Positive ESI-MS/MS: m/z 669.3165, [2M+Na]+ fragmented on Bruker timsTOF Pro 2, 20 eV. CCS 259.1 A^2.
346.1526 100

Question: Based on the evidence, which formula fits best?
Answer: C19H21N3O2
Question: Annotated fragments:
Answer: 346.1526 C19H21N3NaO2+
